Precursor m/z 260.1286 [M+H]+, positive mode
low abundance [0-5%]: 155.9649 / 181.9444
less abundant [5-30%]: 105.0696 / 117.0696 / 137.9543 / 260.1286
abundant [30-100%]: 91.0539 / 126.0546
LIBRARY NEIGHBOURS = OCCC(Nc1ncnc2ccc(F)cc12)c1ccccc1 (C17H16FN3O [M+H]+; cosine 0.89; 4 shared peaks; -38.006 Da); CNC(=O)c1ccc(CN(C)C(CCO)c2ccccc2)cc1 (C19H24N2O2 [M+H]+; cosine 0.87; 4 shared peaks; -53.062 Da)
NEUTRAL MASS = 259.1208
FORMULA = C15H17NO3
FRAGMENTS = 126.0546 C6H8NO2+, 117.0696 C9H9+, 105.0696 C8H9+, 91.0539 C7H7+
DIAGNOSTIC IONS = 91.0539 = benzyl/tropylium
GROUPS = alcohol, benzene ring, pyridine
SMILES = Cc1c(O)c(=O)ccn1C(CO)Cc1ccccc1
INSTRUMENT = Orbitrap ID-X
COLLISION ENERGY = 30% (normalized)
